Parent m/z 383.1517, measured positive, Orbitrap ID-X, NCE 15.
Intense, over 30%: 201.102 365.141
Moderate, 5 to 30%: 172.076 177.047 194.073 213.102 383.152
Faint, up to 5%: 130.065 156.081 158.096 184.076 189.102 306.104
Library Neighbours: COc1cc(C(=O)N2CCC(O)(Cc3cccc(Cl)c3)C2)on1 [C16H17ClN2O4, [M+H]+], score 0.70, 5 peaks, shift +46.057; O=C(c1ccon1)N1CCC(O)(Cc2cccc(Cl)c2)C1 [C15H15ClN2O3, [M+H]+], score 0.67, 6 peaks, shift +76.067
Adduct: [M+H]+
Neutral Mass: 382.1448
Candidate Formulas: C22H23ClN2O2 (-1.0 ppm), C10H17F3N10O3 (+1.8 ppm), C20H27FO2S2 (+2.0 ppm), C15H23ClN8S (-2.8 ppm), C11H25ClF2N4O6 (+3.5 ppm); 57 CHNOPSFCl formulas within 5 ppm
Formula: C22H23ClN2O2
Diagnostic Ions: 130.065 = indolylmethyl (quinolinium)
Name: 1-[4-(4-chlorophenyl)-4-hydroxypiperidin-1-yl]-3-(1H-indol-3-yl)propan-1-one
Smiles: O=C(CCc1c[nH]c2ccccc12)N1CCC(O)(c2ccc(Cl)cc2)CC1
